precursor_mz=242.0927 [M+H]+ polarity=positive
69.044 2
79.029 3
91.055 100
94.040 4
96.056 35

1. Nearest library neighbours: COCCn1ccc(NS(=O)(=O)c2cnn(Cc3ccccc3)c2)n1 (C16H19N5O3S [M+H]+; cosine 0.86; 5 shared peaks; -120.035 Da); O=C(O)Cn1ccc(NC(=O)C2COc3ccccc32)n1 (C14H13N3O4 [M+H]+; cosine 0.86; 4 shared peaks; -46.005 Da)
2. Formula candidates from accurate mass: C13H11N3O2 (+1.2 ppm), C10H15ClF3N (+3.8 ppm), C8H12ClN7 (+4.8 ppm), C12H16ClNO2 (-6.4 ppm), C6H16FN5S2 (+9.6 ppm); 13 CHNOPSFCl formulas within 10 ppm
3. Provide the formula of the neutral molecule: C13H11N3O2
4. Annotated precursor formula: C13H12N3O2+
5. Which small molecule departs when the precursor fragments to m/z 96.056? C9H6O2
6. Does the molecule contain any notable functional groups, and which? amide, benzene ring
7. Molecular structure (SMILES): O=C(Nc1cnccn1)C1COc2ccccc21
8. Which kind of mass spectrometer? Bruker timsTOF Pro 2
9. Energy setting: 60 eV
10. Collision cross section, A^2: 158.8
